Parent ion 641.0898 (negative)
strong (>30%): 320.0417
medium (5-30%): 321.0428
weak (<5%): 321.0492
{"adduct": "[2M-H]-", "formula": "C12H13F2NO5S", "instrument": "Bruker timsTOF Pro 2", "collision_energy": "20 eV", "ccs": "230.0"}
